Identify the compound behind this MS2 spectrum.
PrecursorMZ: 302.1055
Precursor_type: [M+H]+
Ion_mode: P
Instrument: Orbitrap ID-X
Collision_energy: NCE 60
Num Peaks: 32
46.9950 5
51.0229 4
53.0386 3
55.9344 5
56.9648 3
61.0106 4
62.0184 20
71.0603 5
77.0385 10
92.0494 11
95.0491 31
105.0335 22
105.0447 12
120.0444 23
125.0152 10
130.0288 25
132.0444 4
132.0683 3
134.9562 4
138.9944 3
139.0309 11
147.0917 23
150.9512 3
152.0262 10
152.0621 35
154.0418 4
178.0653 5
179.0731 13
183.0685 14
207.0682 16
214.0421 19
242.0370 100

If [M+H]+ is correct, the neutral compound is 302.1055 - 1.0073 = 301.0982 Da.
Elemental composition C16H16ClN3O (+0.1 ppm, RDBE 10), picked from 15 formulas within 5 ppm.
Reading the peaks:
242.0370 C14H9ClNO+, loss of C2H8N2
147.0917 C9H11N2+, loss of C7H6ClNO
130.0288 C8H4NO+, loss of C8H13ClN2
120.0444 C7H6NO+, loss of C9H11ClN2
105.0335 C7H5O+, loss of C9H12ClN3; benzoyl
Substructures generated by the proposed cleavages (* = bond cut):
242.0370 *C(=O)c1ccccc1NC(*)c1ccccc1Cl
130.0288 *c1ccccc1C(=O)N(*)C
120.0444 *Nc1ccccc1C(*)=O
105.0335 *C(=O)c1ccccc1*
Structure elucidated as CN1C(=O)c2ccccc2NC(c2ccccc2Cl)N1C; its formula is C16H16ClN3O.
